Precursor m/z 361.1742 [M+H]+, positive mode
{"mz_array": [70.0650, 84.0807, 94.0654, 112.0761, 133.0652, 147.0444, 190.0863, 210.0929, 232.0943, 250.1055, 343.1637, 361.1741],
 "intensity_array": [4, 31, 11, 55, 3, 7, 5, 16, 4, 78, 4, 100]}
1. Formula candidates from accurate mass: C17H23F3N2O3 (+2.3 ppm), C12H24ClF3N6O (+4.7 ppm), C10H20F4N8O2 (+6.6 ppm), C20H28N2S2 (-6.9 ppm), C22H23F3O (-8.8 ppm); 69 CHNOPSFCl formulas within 10 ppm
2. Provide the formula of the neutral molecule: C17H23F3N2O3
3. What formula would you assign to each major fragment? 250.1055 C11H15F3NO2+; 210.0929 C11H13FNO2+; 112.0761 C6H10NO+; 94.0654 C6H8N+; 84.0807 C5H10N+
4. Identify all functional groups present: amide; alcohol; secondary amine; benzene ring; piperidine; trifluoromethyl
5. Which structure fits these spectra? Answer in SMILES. CN(CC(O)COc1ccccc1C(F)(F)F)C(=O)C1CCNCC1
6. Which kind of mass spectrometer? Bruker timsTOF Pro 2
7. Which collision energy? 20/40/60 eV combined
8. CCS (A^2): 179.8
